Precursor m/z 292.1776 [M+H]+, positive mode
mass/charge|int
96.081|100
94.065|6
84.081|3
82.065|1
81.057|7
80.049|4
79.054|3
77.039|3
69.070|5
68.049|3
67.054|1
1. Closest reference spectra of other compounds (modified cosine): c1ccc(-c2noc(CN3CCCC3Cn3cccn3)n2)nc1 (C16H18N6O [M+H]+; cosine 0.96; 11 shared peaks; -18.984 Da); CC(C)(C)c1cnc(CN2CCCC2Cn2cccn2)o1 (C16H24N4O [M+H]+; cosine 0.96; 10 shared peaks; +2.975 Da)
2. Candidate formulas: C11H22FN5O3 (-1.2 ppm), C14H21N5O2 (+2.7 ppm), C13H25NO6 (+7.3 ppm), C11H25N5O2S (-8.8 ppm), C9H19F2N9 (-9.7 ppm); 10 CHNOPSFCl formulas within 10 ppm
3. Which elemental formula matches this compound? C14H21N5O2
4. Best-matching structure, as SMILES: COCCc1noc(CN2CCCC2Cn2cccn2)n1
5. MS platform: Bruker timsTOF Pro 2
6. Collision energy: 60 eV
7. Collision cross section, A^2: 162.6
